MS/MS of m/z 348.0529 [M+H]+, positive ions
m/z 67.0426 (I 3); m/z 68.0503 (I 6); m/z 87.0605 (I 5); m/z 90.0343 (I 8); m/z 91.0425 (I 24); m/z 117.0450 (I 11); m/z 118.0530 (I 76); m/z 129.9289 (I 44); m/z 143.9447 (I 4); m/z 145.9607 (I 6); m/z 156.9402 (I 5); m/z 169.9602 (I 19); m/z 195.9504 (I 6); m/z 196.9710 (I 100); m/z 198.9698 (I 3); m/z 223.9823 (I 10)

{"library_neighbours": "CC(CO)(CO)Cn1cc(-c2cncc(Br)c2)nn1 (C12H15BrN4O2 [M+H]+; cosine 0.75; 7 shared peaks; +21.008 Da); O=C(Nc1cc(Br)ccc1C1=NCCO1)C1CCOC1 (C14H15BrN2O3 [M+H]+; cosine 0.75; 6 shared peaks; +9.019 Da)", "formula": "C13H16BrF2N3O", "fragments": "223.9823 C8H7BrN3+; 196.9710 C7H6BrN2+; 118.0530 C7H6N2+; 117.0450 C7H5N2+; 68.0503 C4H6N+", "rdbe": "6", "smiles": "CC(F)(F)C(C)(C)NC(=O)c1nc(C2CC2)ncc1Br", "instrument": "Bruker timsTOF Pro 2", "collision_energy": "60 eV"}
